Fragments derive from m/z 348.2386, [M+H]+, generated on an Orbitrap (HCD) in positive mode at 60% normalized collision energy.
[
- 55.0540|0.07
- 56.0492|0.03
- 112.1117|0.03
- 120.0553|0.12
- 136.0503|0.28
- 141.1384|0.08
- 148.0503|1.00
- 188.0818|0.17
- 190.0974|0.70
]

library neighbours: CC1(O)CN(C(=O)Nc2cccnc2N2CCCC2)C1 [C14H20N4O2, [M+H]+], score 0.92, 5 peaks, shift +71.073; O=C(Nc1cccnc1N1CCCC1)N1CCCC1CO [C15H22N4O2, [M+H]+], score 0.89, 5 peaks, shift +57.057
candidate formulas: C13H30ClN9 (+0.2 ppm), C13H29F4N5O (+1.4 ppm), C18H29N5O2 (-2.3 ppm); 6 CHNOPSFCl formulas within 5 ppm
formula: C18H29N5O2
fragments: 190.0974 C10H12N3O+; 148.0503 C7H6N3O+; 136.0503 C6H6N3O+
smiles: CC(C)(O)CN1CCN(C(=O)Nc2cccnc2N2CCCC2)CC1
